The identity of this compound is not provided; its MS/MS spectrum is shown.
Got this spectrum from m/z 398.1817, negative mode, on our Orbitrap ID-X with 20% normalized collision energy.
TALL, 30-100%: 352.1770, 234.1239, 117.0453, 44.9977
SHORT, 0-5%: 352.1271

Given [M+HCOO]-, one obtains M = 398.1817 - 44.9982 = 353.1835 Da.
16 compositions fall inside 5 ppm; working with C19H23N5O2 (-4.8 ppm; RDBE 11).
Top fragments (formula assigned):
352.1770 C19H22N5O2-, loss of formic acid from the adduct (CH2O2)
234.1239 C12H16N3O2-, loss of C8H8N2O2
117.0453 C7H5N2-, loss of C13H19N3O4
The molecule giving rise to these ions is O=C(CCn1ccc2cccnc21)NC1CC(Cn2cccn2)CC1O (C19H23N5O2).
